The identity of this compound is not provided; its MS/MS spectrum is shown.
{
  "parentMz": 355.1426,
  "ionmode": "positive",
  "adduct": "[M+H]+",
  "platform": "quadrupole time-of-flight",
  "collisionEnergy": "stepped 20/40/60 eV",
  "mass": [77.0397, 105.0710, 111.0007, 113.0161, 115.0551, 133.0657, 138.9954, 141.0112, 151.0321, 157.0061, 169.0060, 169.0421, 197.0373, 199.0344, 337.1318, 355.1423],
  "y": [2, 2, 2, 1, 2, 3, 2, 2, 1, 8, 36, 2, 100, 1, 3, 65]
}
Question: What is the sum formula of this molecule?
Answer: C17H23ClN2O4
Question: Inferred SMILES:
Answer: NC(=O)CC1(O)CCCN(Cc2cc(Cl)c3c(c2)OCCCO3)C1
